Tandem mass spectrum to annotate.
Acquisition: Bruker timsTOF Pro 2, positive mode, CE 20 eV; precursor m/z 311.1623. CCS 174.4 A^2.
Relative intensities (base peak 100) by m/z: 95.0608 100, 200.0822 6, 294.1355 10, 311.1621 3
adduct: [M+H]+
fragments: 294.1355 C16H16N5O+, 200.0822 C11H10N3O+, 95.0608 C5H7N2+
formula: C16H18N6O
rdbe: 11
groups: amide, aniline nitrogen, benzene ring, pyrazole
smiles: C(Nc1cc(C(N)=O)ccc1-n1cc(C)cn1)c1ccnn1C
